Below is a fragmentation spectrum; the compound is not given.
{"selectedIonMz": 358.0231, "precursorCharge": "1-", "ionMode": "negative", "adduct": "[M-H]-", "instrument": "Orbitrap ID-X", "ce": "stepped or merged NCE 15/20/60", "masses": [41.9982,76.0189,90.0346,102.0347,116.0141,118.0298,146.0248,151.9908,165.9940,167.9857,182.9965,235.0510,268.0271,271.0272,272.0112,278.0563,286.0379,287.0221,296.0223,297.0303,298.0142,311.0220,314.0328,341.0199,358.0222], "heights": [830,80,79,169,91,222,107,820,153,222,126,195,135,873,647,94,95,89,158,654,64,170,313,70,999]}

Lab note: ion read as [M-H]-, so M = 358.0231 + 1.0073 = 359.0304 Da.
Of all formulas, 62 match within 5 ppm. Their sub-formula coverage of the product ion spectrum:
C13H12F2N3O3PS -0.4 ppm, 100%
C10H11ClN7O4P +1.4 ppm, 100%
C16H10ClN3O5 -1.5 ppm, 100%
C9H9F4N5O4S -2.1 ppm, 99%
Candidate C16H10ClN3O5 preferred (-1.5 ppm, RDBE 13); candidates such as C10H11ClN7O4P achieve the same coverage only with more heteroatom kinds.
The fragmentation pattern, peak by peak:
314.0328 C15H9ClN3O3-, loss of CO2
297.0303 C15H8ClN3O2-, loss of CHO3
272.0112 C14H7ClNO3-, loss of C2H2N2O2
271.0272 C14H8ClN2O2-, loss of C2HNO3
41.9982 CNO-, loss of C15H9ClN2O4; cyanate
It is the C16H10ClN3O5 compound drawn as Clc1cc(NC2=C(c3ccccc3[N+](=O)[O-])C(=O)NC2=O)ccc1O.
Compound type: Amino acids, peptides, and analogues
